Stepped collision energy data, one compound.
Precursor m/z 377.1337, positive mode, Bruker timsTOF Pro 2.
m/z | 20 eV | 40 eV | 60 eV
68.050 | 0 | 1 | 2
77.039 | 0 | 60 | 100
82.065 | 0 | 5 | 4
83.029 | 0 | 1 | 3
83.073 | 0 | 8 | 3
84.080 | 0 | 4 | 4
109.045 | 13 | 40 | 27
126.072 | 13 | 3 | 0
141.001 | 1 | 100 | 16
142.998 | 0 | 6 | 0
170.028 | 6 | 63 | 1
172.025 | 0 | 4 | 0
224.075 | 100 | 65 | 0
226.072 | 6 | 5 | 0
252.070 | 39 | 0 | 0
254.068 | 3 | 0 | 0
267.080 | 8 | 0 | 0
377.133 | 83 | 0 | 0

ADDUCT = [M+H]+
FRAGMENTS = 252.070 C12H14NO3S+; 126.072 C7H9FN+; 109.045 C7H6F+; 77.039 C6H5+
FORMULA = C19H21FN2O3S
SMILES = O=C(NCc1cccc(F)c1)C1CCCN(S(=O)(=O)c2ccccc2)C1
